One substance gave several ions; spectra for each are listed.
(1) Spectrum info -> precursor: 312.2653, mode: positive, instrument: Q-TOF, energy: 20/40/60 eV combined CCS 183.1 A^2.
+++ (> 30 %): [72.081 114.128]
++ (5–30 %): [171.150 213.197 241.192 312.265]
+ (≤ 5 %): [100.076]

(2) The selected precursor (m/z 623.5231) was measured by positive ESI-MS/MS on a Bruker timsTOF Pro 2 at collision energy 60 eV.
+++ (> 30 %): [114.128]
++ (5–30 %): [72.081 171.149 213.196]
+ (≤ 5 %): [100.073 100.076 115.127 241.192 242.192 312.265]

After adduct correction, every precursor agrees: 311.2580 from 312.2653 as [M+H]+, 311.2579 from 623.5231 as [2M+H]+.
1. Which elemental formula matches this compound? C17H33N3O2
2. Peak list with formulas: from the [2M+H]+ precursor, 213.196 C12H25N2O+, 171.149 C9H19N2O+, 114.128 C7H16N+, 72.081 C4H10N+
3. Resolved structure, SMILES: CNC(CC(C)(C)C)C(=O)NC(C(=O)N1CCCC1)C(C)C
